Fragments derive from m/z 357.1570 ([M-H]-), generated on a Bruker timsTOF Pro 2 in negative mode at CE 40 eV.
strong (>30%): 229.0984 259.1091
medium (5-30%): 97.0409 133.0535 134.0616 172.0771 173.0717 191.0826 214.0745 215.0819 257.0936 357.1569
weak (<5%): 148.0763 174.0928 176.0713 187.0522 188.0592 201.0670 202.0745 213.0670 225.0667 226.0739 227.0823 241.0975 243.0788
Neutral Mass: 358.1641
Precursor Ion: C18H21N4O4-
Fragments: 259.1091 C14H15N2O3-; 229.0984 C13H13N2O2-; 97.0409 C4H5N2O-
Formula: C18H22N4O4
Rdbe: 10
Groups: amide, pyridine, pyrazole
Smiles: O=C(c1cc(C2CC2)[nH]c(=O)c1)N(C)C1COCC1Oc1cnn(C)c1
